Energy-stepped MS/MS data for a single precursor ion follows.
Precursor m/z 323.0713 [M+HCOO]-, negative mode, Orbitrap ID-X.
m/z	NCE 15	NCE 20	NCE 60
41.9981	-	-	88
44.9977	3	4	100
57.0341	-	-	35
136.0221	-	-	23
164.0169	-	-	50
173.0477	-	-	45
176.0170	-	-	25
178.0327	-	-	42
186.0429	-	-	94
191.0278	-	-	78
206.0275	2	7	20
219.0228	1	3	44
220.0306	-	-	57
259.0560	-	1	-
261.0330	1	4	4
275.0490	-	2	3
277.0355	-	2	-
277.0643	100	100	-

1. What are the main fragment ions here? 277.0643 C13H13N2O3S-, 220.0306 C10H8N2O2S-, 219.0228 C10H7N2O2S-, 206.0275 C10H8NO2S-, 191.0278 C9H7N2OS-, 178.0327 C9H8NOS-, 176.0170 C9H6NOS-, 164.0169 C8H6NOS-
2. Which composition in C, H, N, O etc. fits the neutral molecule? C13H14N2O3S
3. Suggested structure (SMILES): CC1(O)CN(C(=O)c2ccc3c(c2)NC(=O)CS3)C1
